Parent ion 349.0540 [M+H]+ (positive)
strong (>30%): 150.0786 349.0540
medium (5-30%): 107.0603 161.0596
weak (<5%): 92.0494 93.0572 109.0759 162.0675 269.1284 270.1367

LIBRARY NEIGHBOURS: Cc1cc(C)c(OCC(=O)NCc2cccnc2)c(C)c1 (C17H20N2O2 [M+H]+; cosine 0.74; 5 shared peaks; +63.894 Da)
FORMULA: C16H17BrN2O2
SMILES: Cc1cc(C)c(OCC(=O)NCc2cccnc2)c(Br)c1
INSTRUMENT: Orbitrap ID-X
COLLISION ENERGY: NCE 20%
